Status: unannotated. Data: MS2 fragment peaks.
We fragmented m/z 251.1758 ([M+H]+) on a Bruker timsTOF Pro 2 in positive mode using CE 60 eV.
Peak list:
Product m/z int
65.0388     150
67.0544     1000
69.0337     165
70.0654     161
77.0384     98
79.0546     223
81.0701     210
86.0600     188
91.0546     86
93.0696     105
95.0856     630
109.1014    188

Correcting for [M+H]+, the parent compound comes out at 251.1758 - 1.0073 = 250.1685 Da.
7 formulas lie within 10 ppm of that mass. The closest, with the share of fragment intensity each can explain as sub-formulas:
C7H22N8S -1.2 ppm, 74%
C14H22N2O2 +1.6 ppm, 100%
C11H23FN2O3 -3.0 ppm, 11%
C9H23ClN6 +5.0 ppm, 11%
C7H19FN8O +7.7 ppm, 74%
In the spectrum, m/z 109.1014 is attributed to C8H13+ from C14H22N2O2, which C7H22N8S cannot reproduce.
Since C14H22N2O2 explains more fragment intensity than any rival, it was chosen (+1.6 ppm, RDBE 5).
Sub-formulas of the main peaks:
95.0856 C7H11+, loss of C7H12N2O2
86.0600 C4H8NO+, loss of C10H15NO
81.0701 C6H9+, loss of C8H14N2O2
79.0546 C6H7+, loss of C8H16N2O2
67.0544 C5H7+, loss of C9H16N2O2
Bond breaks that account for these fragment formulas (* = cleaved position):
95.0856 *C1CC2CCC1C2
81.0701 *CC1CCC(*)C1
79.0546 *CC1CCC(*)C1
67.0544 *C1CCC(*)C1
Identified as CC1(C(N)=O)CN(C(=O)CC2CC3CCC2C3)C1 (molecular formula C14H22N2O2).
